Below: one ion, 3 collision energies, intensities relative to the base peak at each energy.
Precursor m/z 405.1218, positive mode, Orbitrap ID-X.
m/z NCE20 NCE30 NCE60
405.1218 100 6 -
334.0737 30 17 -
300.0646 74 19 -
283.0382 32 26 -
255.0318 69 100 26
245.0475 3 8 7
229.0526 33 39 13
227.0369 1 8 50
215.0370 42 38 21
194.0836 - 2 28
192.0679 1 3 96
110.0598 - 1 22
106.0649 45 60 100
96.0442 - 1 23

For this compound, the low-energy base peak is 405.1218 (C21H18ClN6O+) and the high-energy base peak is 106.0649 (C7H8N+).
1. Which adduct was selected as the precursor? [M+H]+
2. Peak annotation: 300.0646 C14H11ClN5O+; 283.0382 C14H8ClN4O+; 106.0649 C7H8N+
3. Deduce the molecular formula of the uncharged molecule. C21H17ClN6O
4. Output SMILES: CC(NC(=O)c1nnn(-c2ccccc2Cl)c1-c1ccccn1)c1cccnc1
